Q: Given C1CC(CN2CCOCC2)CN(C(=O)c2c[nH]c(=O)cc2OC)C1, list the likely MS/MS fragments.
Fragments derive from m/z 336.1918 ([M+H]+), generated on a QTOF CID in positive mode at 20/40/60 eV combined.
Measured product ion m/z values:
92.997 ... 45 [C5HO2+]
98.097 ... 66 [C6H12N+]
100.076 ... 47 [C5H10NO+]
124.040 ... 35 [C6H6NO2+]
152.035 ... 839 [C7H6NO3+]
185.166 ... 134 [C10H21N2O+]
249.124 ... 32 [C13H17N2O3+]
336.194 ... 999 [C17H26N3O4+]
CCS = 177.1
